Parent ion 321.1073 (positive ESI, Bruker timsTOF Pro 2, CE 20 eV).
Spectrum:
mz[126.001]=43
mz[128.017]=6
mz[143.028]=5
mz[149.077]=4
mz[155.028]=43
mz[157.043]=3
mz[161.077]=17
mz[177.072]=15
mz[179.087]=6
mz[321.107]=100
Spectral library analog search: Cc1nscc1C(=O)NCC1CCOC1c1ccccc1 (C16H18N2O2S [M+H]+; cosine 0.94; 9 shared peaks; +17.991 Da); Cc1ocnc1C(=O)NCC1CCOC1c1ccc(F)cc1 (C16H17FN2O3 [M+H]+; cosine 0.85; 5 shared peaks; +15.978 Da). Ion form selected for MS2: [M+H]+. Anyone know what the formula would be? C16H17FN2O2S. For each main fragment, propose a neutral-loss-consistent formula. 179.087 C11H12FO+, 177.072 C11H10FO+, 161.077 C11H10F+, 149.077 C10H10F+. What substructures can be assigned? amide; benzene ring; aryl fluoride. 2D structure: Cc1nscc1C(=O)NCC1CCOC1c1ccc(F)cc1.
